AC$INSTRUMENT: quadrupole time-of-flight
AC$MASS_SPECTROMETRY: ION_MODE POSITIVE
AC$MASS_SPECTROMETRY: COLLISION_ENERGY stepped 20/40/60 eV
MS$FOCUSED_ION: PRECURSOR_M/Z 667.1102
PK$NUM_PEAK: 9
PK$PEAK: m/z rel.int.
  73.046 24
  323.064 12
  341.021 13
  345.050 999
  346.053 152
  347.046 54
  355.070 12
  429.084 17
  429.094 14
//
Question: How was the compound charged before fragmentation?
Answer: [2M+Na]+
Question: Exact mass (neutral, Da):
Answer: 322.0599
Question: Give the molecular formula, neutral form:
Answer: C12H13F3N2O3S
Question: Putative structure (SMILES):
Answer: CC1(C)CNC(=O)C1NS(=O)(=O)c1ccc(F)c(F)c1F
